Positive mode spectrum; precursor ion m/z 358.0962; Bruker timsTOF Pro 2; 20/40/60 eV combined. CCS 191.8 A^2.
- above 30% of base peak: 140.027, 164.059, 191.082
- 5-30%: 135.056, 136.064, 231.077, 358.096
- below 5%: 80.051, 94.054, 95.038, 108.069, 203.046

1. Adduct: [M+H]+
2. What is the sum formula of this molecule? C18H16ClN3O3
3. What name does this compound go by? 7-{[1-(3-chlorophenyl)-2-oxopyrrolidin-3-yl]amino}-3,4-dihydro-2H-1,4-benzoxazin-3-one
4. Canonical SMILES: O=C1COc2cc(NC3CCN(c4cccc(Cl)c4)C3=O)ccc2N1
